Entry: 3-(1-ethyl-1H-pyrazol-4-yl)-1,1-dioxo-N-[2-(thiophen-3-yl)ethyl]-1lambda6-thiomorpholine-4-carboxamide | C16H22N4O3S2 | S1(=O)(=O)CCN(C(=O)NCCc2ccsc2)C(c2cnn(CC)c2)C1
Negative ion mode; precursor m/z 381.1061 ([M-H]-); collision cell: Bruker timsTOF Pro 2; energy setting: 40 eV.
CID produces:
strong (>30%): 63.963 [O2S-] 95.061 [C5H7N2-] 108.058 109.078 [C6H9N2-] 136.087 [C7H10N3-] 152.017 [C7H6NOS-]
medium (5-30%): 67.030 [C3H3N2-] 81.047 [C4H5N2-] 93.046 [C5H5N2-] 121.076 [C7H9N2-] 136.091 228.078 228.081 [C9H14N3O2S-]
CCS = 187.0
